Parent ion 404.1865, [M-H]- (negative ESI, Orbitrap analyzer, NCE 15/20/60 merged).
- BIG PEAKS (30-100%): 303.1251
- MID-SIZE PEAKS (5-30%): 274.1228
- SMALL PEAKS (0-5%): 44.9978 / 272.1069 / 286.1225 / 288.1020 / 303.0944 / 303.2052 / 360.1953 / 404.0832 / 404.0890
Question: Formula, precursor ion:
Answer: C25H26NO4-
Question: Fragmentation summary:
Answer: 303.1251 C20H17NO2-; 274.1228 C19H16NO-
Question: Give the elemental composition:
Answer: C25H27NO4
Question: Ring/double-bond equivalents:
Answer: 13
Question: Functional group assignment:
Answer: carboxylic acid; benzene ring; pyridine
Question: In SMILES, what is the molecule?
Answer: Cc1nc2ccccc2c(-c2ccc3c(c2)CCCO3)c1C(OC(C)(C)C)C(=O)O
